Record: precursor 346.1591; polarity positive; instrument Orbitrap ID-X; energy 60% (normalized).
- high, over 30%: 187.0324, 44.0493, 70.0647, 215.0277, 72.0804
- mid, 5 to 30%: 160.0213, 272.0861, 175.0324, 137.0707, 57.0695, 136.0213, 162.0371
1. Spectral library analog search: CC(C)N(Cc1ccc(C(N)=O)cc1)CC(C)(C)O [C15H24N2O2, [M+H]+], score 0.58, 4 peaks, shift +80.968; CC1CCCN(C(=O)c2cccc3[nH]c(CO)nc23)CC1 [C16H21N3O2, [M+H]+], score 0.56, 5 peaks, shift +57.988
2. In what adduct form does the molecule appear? [M+H]+
3. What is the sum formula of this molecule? C18H23N3O2S
4. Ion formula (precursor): C18H24N3O2S+
5. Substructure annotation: ketone, benzene ring, thiazole
6. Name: (Chimeric precursor selection)
7. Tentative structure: CCCCOCCCN1CC(=O)C(c2nc3ccccc3s2)=C1N
